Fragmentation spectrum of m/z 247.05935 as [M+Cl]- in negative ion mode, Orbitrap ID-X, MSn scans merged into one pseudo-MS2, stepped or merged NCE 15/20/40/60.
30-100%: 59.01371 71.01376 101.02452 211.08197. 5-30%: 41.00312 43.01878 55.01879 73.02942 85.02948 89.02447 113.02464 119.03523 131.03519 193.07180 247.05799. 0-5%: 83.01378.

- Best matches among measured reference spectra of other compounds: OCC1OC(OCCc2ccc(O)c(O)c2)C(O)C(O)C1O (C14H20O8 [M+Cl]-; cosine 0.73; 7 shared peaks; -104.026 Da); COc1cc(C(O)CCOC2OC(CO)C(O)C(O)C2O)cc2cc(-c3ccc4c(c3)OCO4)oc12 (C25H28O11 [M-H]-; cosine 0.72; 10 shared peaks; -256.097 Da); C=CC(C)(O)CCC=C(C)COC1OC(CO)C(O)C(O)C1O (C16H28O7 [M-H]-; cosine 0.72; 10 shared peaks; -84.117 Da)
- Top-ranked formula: C7H16O7
- Hydrogen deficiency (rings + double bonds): 0
- Anyone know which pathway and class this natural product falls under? Carbohydrates; Saccharides
- Structural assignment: OCC(O)C(O)C(O)C(O)C(O)CO
- Molecule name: Perseitol
- Occurs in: Scurrula fusca
